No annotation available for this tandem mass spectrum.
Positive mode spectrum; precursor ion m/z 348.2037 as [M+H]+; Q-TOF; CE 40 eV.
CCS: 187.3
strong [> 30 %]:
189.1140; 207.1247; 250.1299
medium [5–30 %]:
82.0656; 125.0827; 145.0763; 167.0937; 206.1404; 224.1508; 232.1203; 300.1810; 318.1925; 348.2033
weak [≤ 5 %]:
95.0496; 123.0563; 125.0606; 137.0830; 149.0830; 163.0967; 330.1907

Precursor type [M+H]+; M(neutral) = 348.2037 - 1.0073 = 347.1964 Da.
Candidates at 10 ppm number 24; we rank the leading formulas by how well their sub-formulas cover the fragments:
C17H25N5O3 +2.0 ppm, 100%
C15H30N3O4P -2.8 ppm, 98%
C16H30ClN3O3 -3.3 ppm, 98%
C16H29NO7 +5.8 ppm, 96%
C13H29F3N3O2P +4.2 ppm, 90%
Rather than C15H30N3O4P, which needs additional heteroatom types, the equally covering C17H25N5O3 is selected (+2.0 ppm, RDBE 8).
Interpretation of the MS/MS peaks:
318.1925 C16H24N5O2+, loss of formaldehyde (CH2O)
250.1299 C11H16N5O2+, loss of C6H10O
224.1508 C10H18N5O+, loss of C7H8O2
207.1247 C10H15N4O+, loss of C7H11NO2
189.1140 C10H13N4+, loss of C7H13NO3
167.0937 C7H11N4O+, loss of C10H15NO2
125.0827 C5H9N4+, loss of C12H17NO3
Fragment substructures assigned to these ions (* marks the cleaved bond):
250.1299 *C(=O)NCC1CC(O)CN1c1cc(NC)ncn1
224.1508 *NCC1CC(O)CN1c1cc(NC)ncn1
207.1247 *CC1CC(O)CN1c1cc(NC)ncn1
189.1140 *CC1CC(*)CN1c1cc(NC)ncn1
Confirmed: c1c(NC)ncnc1N1CC(O)CC1CNC(=O)CC1=CCOCC1 (C17H25N5O3).
